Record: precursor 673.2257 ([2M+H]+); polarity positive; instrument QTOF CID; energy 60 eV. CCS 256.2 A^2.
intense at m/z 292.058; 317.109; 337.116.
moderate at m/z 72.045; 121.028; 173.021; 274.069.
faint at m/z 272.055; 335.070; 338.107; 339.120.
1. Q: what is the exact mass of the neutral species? 336.1086
2. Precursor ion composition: C34H31F6N4O4+
3. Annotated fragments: 337.116 C17H16F3N2O2+, 317.109 C17H15F2N2O2+, 292.058 C15H9F3NO2+
4. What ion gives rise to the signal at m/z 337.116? C17H16F3N2O2+
5. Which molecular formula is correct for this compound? C17H15F3N2O2
6. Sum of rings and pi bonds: 10
7. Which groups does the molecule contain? amide; benzene ring; trifluoromethyl
8. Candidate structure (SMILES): CN(C)C(=O)c1ccc(NC(=O)c2ccc(C(F)(F)F)cc2)cc1
9. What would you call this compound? N,N-dimethyl-4-[4-(trifluoromethyl)benzamido]benzamide
